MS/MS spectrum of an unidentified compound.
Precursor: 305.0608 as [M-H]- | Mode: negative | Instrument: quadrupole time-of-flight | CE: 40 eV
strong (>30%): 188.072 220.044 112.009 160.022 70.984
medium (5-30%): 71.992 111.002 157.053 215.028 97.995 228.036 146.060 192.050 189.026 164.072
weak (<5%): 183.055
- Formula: C14H14N2O4S
- Report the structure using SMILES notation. COCc1cccc(C(=O)NCc2nc(C(=O)O)cs2)c1
